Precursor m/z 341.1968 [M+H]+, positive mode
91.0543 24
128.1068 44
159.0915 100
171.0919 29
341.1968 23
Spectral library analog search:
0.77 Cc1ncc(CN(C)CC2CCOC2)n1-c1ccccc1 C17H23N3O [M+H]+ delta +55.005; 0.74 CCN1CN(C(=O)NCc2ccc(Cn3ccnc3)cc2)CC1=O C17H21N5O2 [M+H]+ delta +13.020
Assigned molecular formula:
C19H24N4O2
What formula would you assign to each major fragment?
171.0919 C11H11N2+; 159.0915 C10H11N2+; 128.1068 C7H14NO+; 91.0543 C7H7+
Total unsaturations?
10
Structure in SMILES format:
O=C(NCc1cnn(Cc2ccccc2)c1)N1CCOCC2(CC2)C1
MS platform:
Orbitrap ID-X
Which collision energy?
NCE 20
